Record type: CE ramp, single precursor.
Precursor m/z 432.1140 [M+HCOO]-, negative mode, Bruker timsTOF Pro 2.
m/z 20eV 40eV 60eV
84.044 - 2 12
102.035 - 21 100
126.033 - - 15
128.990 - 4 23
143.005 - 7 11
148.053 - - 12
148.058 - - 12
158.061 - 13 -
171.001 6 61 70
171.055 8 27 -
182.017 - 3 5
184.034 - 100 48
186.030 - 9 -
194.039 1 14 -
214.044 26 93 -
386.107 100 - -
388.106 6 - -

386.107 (C20H18ClFN3O2-) dominates at low energy and 102.035 (C7H4N-) at high energy.
Propose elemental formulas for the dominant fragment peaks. 386.107 C20H18ClFN3O2-; 214.044 C10H10ClFNO-; 184.034 C9H8ClFN-; 171.055 C10H7N2O-; 158.061 C10H8NO-; 148.058 C9H7FN-; 143.005 C7H5ClF-; 128.990 C6H3ClF-. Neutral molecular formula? C20H19ClFN3O2. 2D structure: CC(NC(=O)N1CCOC(c2ccc(F)c(Cl)c2)C1)c1cccc(C#N)c1.
